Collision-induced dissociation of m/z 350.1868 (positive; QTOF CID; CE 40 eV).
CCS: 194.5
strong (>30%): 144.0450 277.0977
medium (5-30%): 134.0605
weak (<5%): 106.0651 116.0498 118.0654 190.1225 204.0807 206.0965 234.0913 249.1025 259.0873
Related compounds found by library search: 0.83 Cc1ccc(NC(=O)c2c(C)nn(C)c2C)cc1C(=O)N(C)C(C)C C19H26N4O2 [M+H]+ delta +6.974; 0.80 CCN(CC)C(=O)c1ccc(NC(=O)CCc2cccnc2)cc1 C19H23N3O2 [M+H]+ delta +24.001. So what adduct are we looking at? [M+H]+. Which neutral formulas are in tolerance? C13H25ClFN7O (+0.6 ppm), C21H23N3O2 (+1.4 ppm), C16H29FNO4P (-6.6 ppm), C17H29ClFNO3 (-7.1 ppm); 39 CHNOPSFCl formulas within 10 ppm. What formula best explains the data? C21H23N3O2. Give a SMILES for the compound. CC(C)(C)NC(=O)c1cccc(CNC(=O)c2ccc3[nH]ccc3c2)c1.
